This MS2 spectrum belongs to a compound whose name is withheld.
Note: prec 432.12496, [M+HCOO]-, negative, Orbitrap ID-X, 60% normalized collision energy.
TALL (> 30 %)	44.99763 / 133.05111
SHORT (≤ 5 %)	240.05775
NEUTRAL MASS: 387.1262
PRECURSOR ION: C20H20ClFN5O3-
FORMULA: C19H19ClFN5O
RDBE: 12
GROUPS: amide; benzene ring; pyridine; piperidine; aryl fluoride; aryl chloride
SMILES: O=C(NCc1ccc(F)c(Cl)c1)C1CCN(c2nnc3ccccn23)CC1
NAME: N-[(3-CHLORO-4-FLUOROPHENYL)METHYL]-1-{[1,2,4]TRIAZOLO[4,3-A]PYRIDIN-3-YL}PIPERIDINE-4-CARBOXAMIDE
